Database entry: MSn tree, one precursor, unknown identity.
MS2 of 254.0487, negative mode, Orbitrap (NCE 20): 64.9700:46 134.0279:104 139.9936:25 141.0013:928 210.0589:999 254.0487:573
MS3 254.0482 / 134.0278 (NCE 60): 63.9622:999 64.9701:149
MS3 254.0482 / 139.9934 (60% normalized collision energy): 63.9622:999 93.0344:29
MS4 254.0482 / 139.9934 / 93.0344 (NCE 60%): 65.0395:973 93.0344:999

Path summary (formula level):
C11H12NO4S-, minus C7H4O2 gives C4H8NO2S-
C11H12NO4S-, minus C5H8NO2 gives C6H4O2S-
- Adduct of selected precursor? [M-H]-
- Which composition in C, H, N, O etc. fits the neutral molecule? C11H13NO4S
- Assigned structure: O=C(O)c1ccc(S(=O)(=O)N2CCCC2)cc1
